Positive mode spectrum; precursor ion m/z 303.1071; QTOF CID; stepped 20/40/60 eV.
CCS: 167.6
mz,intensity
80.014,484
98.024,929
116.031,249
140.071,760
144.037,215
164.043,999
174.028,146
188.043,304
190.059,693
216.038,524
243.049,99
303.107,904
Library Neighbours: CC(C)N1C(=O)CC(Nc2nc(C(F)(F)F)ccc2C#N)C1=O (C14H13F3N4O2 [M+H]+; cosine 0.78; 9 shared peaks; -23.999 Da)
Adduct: [M+H]+
Formula: C12H13F3N4O2
Fragments: 216.038 C8H5F3N3O+, 190.059 C7H7F3N3+, 188.043 C7H5F3N3+, 164.043 C5H5F3N3+, 144.037 C5H4F2N3+, 140.071 C7H10NO2+, 98.024 C4H4NO2+, 80.014 C4H2NO+
Groups: imide; trifluoromethyl
Smiles: CC(C)N1C(=O)CC(Nc2ccc(C(F)(F)F)nn2)C1=O
